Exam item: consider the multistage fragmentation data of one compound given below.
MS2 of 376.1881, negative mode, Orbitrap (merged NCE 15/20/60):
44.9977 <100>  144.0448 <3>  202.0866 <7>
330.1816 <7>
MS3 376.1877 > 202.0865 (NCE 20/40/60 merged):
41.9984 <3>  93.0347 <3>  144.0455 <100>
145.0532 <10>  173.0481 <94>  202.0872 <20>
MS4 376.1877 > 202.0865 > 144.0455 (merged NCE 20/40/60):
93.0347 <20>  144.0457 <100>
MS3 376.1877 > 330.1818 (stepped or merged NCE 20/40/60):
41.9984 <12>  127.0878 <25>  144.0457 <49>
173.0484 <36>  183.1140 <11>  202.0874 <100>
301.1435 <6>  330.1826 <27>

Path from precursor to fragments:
C19H26N3O5- -(C7H14N2O3)-> C12H12NO2- -(C3H6O)-> C9H6NO-
C19H26N3O5- -(CH2O2)-> C18H24N3O3-
ADDUCT: [M+HCOO]-
FORMULA: C18H25N3O3
SMILES: CCOc1ccc(C2CC2NC(=O)N2CC(=O)N(C)C(C)C2)cc1
